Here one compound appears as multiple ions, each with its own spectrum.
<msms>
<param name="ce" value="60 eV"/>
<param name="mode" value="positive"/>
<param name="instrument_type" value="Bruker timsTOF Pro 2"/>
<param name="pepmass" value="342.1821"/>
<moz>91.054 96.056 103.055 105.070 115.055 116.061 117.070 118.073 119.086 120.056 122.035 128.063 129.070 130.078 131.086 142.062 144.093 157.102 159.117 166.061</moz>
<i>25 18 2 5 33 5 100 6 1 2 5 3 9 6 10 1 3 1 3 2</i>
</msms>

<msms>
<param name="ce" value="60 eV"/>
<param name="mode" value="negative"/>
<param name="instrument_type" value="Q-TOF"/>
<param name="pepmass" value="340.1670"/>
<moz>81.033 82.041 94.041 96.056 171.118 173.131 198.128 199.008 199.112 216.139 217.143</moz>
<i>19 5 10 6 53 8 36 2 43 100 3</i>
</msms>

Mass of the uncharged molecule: 341.1748 from 342.1821 as [M+H]+; 341.1743 from 340.1670 as [M-H]-.
Deduce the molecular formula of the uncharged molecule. C19H23N3O3. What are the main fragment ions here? from the [M+H]+ precursor, 131.086 C10H11+; 117.070 C9H9+; 115.055 C9H7+; 96.056 C4H6N3+; 91.054 C7H7+. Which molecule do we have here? 2-{3-[2-(4,4-dimethyl-1,2,3,4-tetrahydronaphthalen-1-yl)acetamido]-1H-pyrazol-1-yl}acetic acid. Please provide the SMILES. CC1(C)CCC(CC(=O)Nc2ccn(CC(=O)O)n2)c2ccccc21.
